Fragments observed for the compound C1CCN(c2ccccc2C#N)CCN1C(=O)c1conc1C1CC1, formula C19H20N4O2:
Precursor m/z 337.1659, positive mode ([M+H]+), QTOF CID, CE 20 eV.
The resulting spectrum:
INTENSE, 30-100%: 136.0402 [C7H6NO2+]	202.1349 [C12H16N3+]	337.1670 [C19H21N4O2+]
MODERATE, 5-30%: 108.0455 [C6H6NO+]	185.1085 [C12H13N2+]	193.0981 [C10H13N2O2+]	200.1191 [C12H14N3+]	294.1249 [C17H16N3O2+]
FAINT, 0-5%: 138.0557 [C7H8NO2+]	157.0770 [C10H9N2+]	159.0929 [C10H11N2+]	200.0826 [C11H10N3O+]	228.1139 [C13H14N3O+]
Collision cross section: 175.3
